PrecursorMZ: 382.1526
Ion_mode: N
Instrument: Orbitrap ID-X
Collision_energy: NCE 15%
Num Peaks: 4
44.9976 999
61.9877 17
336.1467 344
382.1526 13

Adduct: [M+HCOO]-
Candidate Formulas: C9H21FN9O2P (+1.2 ppm), C18H19N5O2 (+1.5 ppm), C18H27NOS2 (+2.9 ppm), C15H23ClF3N3 (+3.4 ppm); 19 CHNOPSFCl formulas within 5 ppm
Formula: C18H19N5O2
Precursor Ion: C19H20N5O4-
Fragments: 336.1467 C18H18N5O2-
Neutral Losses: CH2O2 (formic acid from the adduct) to 336.1467
Smiles: C(C)(C)(C)c1ccc(Oc2nnnn2-c2ccc(C(N)=O)cc2)cc1
Name: 4-[5-(4-tert-butylphenoxy)-1H-tetraazol-1-yl]benzamide
